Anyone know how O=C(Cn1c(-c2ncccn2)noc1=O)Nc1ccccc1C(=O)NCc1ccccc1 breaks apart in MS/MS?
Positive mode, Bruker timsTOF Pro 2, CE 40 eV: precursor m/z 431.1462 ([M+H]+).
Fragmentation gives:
91.0543:100 106.0400:26 147.0558:84 148.0399:59 175.0510:77 225.0774:19 280.0821:18 324.0735:22
